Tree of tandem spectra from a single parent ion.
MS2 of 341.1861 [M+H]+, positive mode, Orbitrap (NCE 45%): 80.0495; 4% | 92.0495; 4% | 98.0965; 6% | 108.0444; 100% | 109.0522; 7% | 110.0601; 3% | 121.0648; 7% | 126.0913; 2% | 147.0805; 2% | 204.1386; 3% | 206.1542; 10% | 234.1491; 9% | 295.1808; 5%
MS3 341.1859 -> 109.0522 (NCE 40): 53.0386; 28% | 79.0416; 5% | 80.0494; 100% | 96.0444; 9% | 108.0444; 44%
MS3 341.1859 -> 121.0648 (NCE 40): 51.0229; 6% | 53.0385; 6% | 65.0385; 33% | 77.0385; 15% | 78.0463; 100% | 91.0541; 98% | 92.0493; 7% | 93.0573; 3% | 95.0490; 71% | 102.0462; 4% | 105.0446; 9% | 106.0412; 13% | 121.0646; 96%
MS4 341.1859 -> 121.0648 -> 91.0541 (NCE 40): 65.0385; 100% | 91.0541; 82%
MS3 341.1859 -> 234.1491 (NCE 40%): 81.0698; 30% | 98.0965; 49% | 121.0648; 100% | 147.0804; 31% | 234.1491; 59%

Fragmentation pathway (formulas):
C20H25N2O3+ -(C14H18NO2)-> C6H7NO+
C20H25N2O3+ -(C12H16N2O2)-> C8H9O+ -(CH2O)-> C7H7+
C20H25N2O3+ -(C6H5NO)-> C14H20NO2+
Q: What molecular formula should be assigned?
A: C20H24N2O3
Q: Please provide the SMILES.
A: COc1ccc(CC2CCN(C(=O)C(O)c3cccnc3)CC2)cc1
